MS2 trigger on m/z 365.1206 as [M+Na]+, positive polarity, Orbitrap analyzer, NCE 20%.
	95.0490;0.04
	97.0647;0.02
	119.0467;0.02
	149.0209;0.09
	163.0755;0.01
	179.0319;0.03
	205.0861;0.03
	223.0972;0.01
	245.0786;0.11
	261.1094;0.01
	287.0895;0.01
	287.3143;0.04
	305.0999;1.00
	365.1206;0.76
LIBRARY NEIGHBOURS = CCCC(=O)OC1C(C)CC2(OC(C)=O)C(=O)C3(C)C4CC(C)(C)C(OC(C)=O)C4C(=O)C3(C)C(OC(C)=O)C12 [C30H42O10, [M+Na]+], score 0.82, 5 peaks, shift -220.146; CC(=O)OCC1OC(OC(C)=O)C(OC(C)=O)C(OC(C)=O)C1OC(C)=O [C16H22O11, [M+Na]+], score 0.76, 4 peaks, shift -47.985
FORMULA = C16H22O8
CLASS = Tricarboxylic acids and derivatives
GROUPS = ester, lactone, alcohol
SMILES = CC(=O)OC(C)C(C=CC(O)C(O)C1CC=CC(=O)O1)OC(C)=O
NAME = 6-(1,2-Dihydroxy-5,6-diacetoxy-3-heptenyl)-5,6-dihydro-2H-pyran-2-one
MAIN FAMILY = Lamiaceae
